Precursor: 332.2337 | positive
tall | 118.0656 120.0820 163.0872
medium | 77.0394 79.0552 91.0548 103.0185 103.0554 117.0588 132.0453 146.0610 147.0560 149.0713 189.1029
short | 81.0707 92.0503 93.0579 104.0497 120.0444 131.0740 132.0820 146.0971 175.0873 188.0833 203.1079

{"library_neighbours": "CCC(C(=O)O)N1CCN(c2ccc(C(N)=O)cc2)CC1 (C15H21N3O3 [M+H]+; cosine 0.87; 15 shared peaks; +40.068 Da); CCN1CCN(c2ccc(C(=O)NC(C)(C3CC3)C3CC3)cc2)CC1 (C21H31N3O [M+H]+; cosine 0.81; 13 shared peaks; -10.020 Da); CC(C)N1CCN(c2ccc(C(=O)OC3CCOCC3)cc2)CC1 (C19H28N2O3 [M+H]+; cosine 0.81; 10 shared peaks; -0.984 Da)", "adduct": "[M+H]+", "candidate_formulas": "C19H29N3O2 (+1.3 ppm), C14H30ClN7 (+3.9 ppm), C14H29F4N3O (+5.3 ppm), C17H28F3N3 (+8.7 ppm); 13 CHNOPSFCl formulas within 10 ppm", "formula": "C19H29N3O2", "fragments": "163.0872 C9H11N2O+, 147.0560 C8H7N2O+, 120.0820 C8H10N+, 118.0656 C8H8N+, 77.0394 C6H5+", "diagnostic_ions": "77.0394 = phenyl", "smiles": "NC(=O)c1ccc(N2CCN(CCCC3CCOCC3)CC2)cc1", "instrument": "Bruker timsTOF Pro 2", "collision_energy": "60 eV", "ccs": "195.5"}
